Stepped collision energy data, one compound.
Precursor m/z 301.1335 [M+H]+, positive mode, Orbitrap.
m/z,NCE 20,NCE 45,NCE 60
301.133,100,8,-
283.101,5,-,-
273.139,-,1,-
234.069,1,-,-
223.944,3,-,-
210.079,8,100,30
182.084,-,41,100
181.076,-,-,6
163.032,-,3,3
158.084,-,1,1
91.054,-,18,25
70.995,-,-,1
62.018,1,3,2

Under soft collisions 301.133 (C20H17N2O+) leads; under hard collisions 182.084 (C12H10N2+) leads.
{"fragments": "210.079 C13H10N2O+; 182.084 C12H10N2+; 91.054 C7H7+", "formula": "C20H16N2O", "smiles": "c1ccc(COc2ccc(-c3nc4ccccc4[nH]3)cc2)cc1", "name": "2-[4-(benzyloxy)phenyl]-1H-benzimidazole"}
